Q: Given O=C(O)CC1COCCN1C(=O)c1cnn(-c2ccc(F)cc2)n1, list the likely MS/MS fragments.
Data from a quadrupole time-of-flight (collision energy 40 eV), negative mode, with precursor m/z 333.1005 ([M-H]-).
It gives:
moz=110.041 ab=100;
moz=115.032 ab=5;
moz=135.036 ab=73;
moz=162.049 ab=21 annotation=C8H5FN3-;
moz=262.100 ab=3
CCS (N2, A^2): 184.4
